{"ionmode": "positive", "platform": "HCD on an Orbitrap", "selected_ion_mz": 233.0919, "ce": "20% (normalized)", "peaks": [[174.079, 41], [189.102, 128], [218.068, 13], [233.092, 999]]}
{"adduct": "[M+H]+", "formula": "C12H12N2O3", "fragments": "189.102 C11H13N2O+; 174.079 C10H10N2O+", "smiles": "c1cccc(OC)c1-n1ncc(C(=O)O)c1C", "name": "1-(2-methoxyphenyl)-5-methyl-1H-pyrazole-4-carboxylic acid"}
